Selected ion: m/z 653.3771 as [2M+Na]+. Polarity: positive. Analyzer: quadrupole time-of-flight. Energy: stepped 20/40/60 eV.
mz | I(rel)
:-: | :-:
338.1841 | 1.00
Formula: C18H25N3O2. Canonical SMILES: CC1CCN1CC(=O)NCc1cccc(CN2CCCC2=O)c1.
